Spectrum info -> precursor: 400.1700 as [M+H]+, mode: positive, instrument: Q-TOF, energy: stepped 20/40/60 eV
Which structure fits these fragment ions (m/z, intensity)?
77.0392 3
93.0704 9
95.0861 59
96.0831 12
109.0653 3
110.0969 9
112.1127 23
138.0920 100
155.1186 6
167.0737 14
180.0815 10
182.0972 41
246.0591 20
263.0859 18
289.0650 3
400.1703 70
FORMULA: C21H25N3O3S
SMILES: O=C(NCc1ccccc1NS(=O)(=O)c1ccccc1)N1CCCC12CCC2
